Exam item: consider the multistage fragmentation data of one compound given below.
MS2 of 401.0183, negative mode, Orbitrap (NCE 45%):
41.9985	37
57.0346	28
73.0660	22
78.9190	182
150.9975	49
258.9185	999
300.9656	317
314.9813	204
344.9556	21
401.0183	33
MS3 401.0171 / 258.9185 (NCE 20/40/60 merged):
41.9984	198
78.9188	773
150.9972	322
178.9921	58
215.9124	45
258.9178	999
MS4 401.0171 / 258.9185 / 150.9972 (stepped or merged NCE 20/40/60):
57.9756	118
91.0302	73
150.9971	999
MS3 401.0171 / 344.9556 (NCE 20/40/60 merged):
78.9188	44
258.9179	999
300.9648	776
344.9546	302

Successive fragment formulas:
C15H18BrN2O4S-, minus C8H14O2 gives C7H4BrN2O2S-, minus CHBrO gives C6H3N2OS-
C15H18BrN2O4S-, minus C4H8 gives C11H10BrN2O4S-
Q: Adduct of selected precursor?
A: [M-H]-
Q: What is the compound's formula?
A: C15H19BrN2O4S
Q: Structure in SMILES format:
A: Cc1c(Br)sc2[nH]c(=O)n(C(C)(C)C(=O)OC(C)(C)C)c(=O)c12
